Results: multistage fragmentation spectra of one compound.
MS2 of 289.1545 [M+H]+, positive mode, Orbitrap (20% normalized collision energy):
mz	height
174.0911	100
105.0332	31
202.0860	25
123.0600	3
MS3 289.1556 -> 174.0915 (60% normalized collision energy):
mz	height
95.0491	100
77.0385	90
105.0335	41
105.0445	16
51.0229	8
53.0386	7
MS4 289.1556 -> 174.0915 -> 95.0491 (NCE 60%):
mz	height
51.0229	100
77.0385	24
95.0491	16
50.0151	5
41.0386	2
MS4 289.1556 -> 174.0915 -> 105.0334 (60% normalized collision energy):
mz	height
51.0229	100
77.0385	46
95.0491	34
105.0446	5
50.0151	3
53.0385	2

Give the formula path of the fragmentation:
C16H21N2O3+ -(C5H9NO2)-> C11H12NO+ -(C5H5N)-> C6H7O+
C16H21N2O3+ -(C5H9NO2)-> C11H12NO+ -(C4H7N)-> C7H5O+
What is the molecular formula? C16H20N2O3. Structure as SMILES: O=C(C1CCCN1C(=O)c1ccccc1)N1CCOCC1.
